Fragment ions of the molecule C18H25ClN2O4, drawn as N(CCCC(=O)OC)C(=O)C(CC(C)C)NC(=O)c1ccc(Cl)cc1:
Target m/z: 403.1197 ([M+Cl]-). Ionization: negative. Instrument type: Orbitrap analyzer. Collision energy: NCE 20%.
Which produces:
       m/z Intensität  Zuordnung
--------------------------------
  250.0631        100 C13H13ClNO2-
  367.1421         17 C18H24ClN2O4-
  335.1329          8
